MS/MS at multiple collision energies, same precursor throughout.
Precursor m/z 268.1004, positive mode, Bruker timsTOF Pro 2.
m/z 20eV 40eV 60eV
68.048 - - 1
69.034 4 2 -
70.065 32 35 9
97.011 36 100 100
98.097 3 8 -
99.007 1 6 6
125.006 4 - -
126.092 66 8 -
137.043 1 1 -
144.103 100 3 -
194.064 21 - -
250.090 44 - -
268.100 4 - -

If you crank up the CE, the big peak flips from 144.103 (C7H14NO2+) to 97.011 (C5H5S+).
{"adduct": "[M+H]+", "fragments": "250.090 C13H16NO2S+; 194.064 C10H12NOS+; 144.103 C7H14NO2+; 126.092 C7H12NO+; 97.011 C5H5S+; 70.065 C4H8N+", "formula": "C13H17NO3S", "name": "3-[N-cyclopropyl-2-(thiophen-3-yl)acetamido]-2-methylpropanoic acid", "smiles": "c1(CC(=O)N(CC(C)C(=O)O)C2CC2)ccsc1"}
